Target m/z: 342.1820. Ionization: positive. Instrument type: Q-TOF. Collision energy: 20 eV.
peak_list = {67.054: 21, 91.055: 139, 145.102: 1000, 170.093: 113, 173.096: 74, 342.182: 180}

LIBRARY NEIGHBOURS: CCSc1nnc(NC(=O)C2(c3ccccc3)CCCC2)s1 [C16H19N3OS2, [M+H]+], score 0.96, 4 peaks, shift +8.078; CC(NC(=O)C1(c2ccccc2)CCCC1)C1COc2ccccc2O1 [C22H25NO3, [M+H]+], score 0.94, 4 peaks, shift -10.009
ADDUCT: [M+H]+
FORMULA: C19H23N3O3
SMILES: Cc1nnc(C2CN(C(=O)C3(Cc4ccccc4)CCC3)CCO2)o1
